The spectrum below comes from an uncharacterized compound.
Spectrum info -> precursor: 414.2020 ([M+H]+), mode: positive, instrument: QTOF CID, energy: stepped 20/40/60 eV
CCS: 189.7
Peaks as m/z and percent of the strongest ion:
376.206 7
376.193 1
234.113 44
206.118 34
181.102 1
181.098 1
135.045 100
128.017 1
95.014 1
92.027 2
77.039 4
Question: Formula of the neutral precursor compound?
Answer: C22H27N3O5
Question: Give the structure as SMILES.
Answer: o1cccc1C(=O)N1CCN(C(=O)C(NC(=O)c2ccccc2OC)C(C)C)CC1
